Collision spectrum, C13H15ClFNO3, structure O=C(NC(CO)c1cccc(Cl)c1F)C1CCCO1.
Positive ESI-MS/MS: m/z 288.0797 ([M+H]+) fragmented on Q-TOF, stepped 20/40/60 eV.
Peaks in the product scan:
71.050 <100> = C4H7O+
109.045 <30> = C7H6F+
116.071 <66> = C5H10NO2+
120.037 <25> = C8H5F+
125.016 <38>
155.006 <26> = C8H5ClF+
173.017 <40> = C8H7ClFO+
190.044 <27> = C8H10ClFNO+
CCS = 161.8
